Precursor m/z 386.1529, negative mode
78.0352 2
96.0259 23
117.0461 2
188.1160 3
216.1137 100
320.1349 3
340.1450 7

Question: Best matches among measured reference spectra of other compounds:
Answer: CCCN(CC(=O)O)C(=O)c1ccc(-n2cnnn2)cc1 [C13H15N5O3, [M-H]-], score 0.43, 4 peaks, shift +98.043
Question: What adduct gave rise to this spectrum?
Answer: [M+HCOO]-
Question: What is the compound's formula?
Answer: C19H20FN3O2
Question: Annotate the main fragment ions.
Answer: 340.1450 C19H19FN3O2-; 216.1137 C12H14N3O-; 96.0259 C5H3FN-
Question: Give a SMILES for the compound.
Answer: O=C(NCC1CCCCN1C(=O)c1ccncc1F)c1ccccc1
Question: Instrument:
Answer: Bruker timsTOF Pro 2
Question: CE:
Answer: stepped 20/40/60 eV
Question: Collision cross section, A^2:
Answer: 187.0
